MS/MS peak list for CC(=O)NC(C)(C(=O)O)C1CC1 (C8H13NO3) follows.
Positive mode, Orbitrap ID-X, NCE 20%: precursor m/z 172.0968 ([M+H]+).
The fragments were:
mz_values = [113.059, 60.044, 84.080, 126.091, 130.086, 112.075, 95.049, 172.097];
intensity_values = [1000, 809, 634, 529, 436, 329, 327, 302];
assignment = ["C6H9O2+", "C2H6NO+", "C5H10N+", "C7H12NO+", "C6H12NO2+", "C6H10NO+", "C6H7O+", "C8H14NO3+"]
